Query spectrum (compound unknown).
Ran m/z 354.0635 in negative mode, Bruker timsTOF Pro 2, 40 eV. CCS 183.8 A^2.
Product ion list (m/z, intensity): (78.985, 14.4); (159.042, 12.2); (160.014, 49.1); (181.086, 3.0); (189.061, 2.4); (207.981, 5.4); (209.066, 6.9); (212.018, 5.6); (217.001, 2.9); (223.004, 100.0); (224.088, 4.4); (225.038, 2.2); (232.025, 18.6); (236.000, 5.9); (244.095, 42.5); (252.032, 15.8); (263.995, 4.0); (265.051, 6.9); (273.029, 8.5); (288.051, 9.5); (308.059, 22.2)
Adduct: [M+HCOO]-
Formula: C12H14F3NO3S
Smiles: CCC(=O)NCc1cc(C(F)(F)F)cc(S(C)(=O)=O)c1
